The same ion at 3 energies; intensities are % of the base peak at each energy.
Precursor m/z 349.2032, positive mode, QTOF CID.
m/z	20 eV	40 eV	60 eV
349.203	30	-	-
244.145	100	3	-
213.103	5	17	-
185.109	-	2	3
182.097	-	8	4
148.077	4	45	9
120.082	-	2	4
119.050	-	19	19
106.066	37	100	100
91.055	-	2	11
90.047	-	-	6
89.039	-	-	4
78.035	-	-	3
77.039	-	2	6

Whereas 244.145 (C14H18N3O+) is the most intense fragment under gentle conditions, 106.066 (C7H8N+) prevails under harsh ones.
{"adduct": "[M+H]+", "fragments": "244.145 C14H18N3O+, 213.103 C13H13N2O+, 148.077 C9H10NO+, 119.050 C8H7O+, 106.066 C7H8N+, 91.055 C7H7+", "formula": "C21H24N4O", "smiles": "Cc1cc(C)n(Cc2cccc(C(=O)N(C)CCc3ccncc3)c2)n1"}
